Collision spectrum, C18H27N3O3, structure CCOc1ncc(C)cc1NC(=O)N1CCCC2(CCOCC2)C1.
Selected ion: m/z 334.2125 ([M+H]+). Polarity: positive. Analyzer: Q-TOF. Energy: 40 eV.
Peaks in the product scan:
Peak m/z	Int.
93.0704	2
95.0610	2
110.0972	3
123.0560	3
133.0405	4
151.0510	100
156.1391	11
179.0823	9
288.1700	2
